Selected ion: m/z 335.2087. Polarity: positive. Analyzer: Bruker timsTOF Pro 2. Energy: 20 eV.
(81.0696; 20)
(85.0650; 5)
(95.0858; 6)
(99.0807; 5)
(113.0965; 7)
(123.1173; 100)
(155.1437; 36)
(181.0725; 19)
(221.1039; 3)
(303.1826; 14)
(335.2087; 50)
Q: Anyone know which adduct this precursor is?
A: [M+H]+
Q: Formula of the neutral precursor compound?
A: C17H26N4O3
Q: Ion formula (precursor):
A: C17H27N4O3+
Q: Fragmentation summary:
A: 303.1826 C16H23N4O2+, 181.0725 C7H9N4O2+, 155.1437 C10H19O+, 123.1173 C9H15+, 81.0696 C6H9+
Q: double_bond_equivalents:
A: 7
Q: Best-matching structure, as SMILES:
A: CCC1(CC)C(Nc2c(C#N)c(=O)n(C)c(=O)n2C)C(C)C1OC
